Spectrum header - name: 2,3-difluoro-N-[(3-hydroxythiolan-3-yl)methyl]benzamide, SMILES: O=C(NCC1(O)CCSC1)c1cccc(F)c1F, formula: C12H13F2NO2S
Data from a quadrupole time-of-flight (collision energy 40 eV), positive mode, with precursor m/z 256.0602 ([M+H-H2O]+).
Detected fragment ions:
65.039; 0.088 C5H5+ / 97.010; 0.023 C5H5S+ / 99.027; 1.000 C5H7S+ / 101.023; 0.052 / 113.020; 0.113 C6H3F2+ / 141.015; 0.391 C7H3F2O+
